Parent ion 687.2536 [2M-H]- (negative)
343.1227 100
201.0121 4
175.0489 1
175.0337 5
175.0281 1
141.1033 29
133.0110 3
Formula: C17H20N4O2S
Fragments: 175.0337 C9H7N2S-, 141.1033 C7H13N2O-
Name: 4-(carbamoylmethyl)-N-(4-phenyl-1,3-thiazol-2-yl)piperidine-1-carboxamide
Smiles: NC(=O)CC1CCN(C(=O)Nc2nc(-c3ccccc3)cs2)CC1
Instrument: Bruker timsTOF Pro 2
Collision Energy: 60 eV
Ccs: 285.7
